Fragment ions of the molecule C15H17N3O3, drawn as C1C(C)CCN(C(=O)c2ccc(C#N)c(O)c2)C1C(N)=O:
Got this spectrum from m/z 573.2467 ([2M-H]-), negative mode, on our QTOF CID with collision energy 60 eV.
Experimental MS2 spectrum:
**tall** 243.1145 [C14H15N2O2-]; 269.0940 [C15H13N2O3-]; 286.1196 [C15H16N3O3-]
**medium** 118.0299 [C7H4NO-]; 143.0254 [C8H3N2O-]; 215.1194 [C13H15N2O-]; 241.0985 [C14H13N2O2-]; 268.1092 [C15H14N3O2-]
